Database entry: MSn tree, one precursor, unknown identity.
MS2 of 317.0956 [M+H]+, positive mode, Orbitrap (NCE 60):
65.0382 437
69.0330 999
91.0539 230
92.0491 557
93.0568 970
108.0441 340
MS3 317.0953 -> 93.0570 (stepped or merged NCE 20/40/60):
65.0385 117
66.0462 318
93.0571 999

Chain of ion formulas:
C16H17N2O3S+ -(C10H10NO3S)-> C6H7N+
Chemical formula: C16H16N2O3S
Connectivity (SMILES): O=C(Nc1ccc(S(=O)(=O)Nc2ccccc2)cc1)C1CC1
